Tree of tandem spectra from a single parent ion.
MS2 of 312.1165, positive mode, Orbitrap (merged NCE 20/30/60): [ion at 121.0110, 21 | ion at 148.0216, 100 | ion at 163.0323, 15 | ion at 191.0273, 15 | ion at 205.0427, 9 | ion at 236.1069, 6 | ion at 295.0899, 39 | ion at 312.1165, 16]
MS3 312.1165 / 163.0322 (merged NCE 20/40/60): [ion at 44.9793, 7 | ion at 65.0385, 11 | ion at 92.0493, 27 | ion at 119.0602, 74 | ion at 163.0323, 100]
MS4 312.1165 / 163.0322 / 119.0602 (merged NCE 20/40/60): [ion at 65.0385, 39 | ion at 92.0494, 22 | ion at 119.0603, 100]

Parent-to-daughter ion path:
C17H18N3OS+, minus C9H11NO gives C8H7N2S+, minus CS gives C7H7N2+
What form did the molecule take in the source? [M+H]+. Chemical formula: C17H17N3OS. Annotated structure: COc1cccc(C2=NN(C(N)=S)C(c3ccccc3)C2)c1.
